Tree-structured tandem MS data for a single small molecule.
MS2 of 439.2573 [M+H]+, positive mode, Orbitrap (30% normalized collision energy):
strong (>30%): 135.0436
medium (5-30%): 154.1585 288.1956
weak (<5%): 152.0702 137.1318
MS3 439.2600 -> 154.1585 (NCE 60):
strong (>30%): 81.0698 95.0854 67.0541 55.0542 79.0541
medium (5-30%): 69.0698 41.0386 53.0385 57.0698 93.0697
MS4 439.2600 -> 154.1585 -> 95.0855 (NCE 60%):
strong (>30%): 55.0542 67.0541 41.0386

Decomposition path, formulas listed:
C26H35N2O4+ -(C16H15NO4)-> C10H20N+ -(C3H9N)-> C7H11+
formula	C26H34N2O4
smiles	COc1ccc(C(=O)NCC2(C)CC(NC(=O)c3ccc(OC)cc3)CC(C)(C)C2)cc1
name	4-methoxy-N-(3-{[(4-methoxybenzoyl)amino]methyl}-3,5,5-trimethylcyclohexyl)benzamide
